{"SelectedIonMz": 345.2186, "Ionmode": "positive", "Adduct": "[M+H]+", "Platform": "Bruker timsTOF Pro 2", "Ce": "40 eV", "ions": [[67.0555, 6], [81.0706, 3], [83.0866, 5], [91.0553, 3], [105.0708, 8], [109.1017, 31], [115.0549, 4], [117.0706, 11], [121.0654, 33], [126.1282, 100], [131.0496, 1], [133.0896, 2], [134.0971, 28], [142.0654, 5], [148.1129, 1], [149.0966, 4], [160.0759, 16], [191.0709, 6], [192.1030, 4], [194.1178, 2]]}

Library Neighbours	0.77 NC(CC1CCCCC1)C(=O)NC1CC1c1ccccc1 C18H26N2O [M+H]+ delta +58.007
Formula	C20H28N2O3
Fragments	191.0709 C11H11O3+; 160.0759 C10H10NO+; 134.0971 C9H12N+; 126.1282 C8H16N+; 121.0654 C8H9O+; 117.0706 C9H9+; 109.1017 C8H13+; 105.0708 C8H9+
Groups	ester; methoxy; urea; benzene ring
Smiles	COC(=O)C(C)(CNC(=O)NC1CC12CCCCC2)c1ccccc1
Name	methyl 2-methyl-2-phenyl-3-[({spiro[2.5]octan-1-yl}carbamoyl)amino]propanoate
